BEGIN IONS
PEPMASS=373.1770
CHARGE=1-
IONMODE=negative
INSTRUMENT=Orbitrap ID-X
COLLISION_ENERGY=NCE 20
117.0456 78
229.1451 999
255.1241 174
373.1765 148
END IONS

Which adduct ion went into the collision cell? [M-H]-
Possible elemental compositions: C11H28FN6O5P (0.0 ppm), C21H22N6O (-3.3 ppm), C21H27FN2OS (+3.9 ppm), C18H31O6P (-4.1 ppm), C13H23FN8O4 (+4.4 ppm); 39 CHNOPSFCl formulas within 5 ppm
What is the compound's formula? C21H22N6O
Annotate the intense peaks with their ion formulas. 255.1241 C14H15N4O-; 229.1451 C13H17N4-; 117.0456 C7H5N2-
Q: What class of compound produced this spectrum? N-phenylureas
Proposed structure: CN1CCC(NC(=O)Nc2ccc(C#N)cc2)CC1c1nc2ccccc2[nH]1
Compound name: Glasdegib
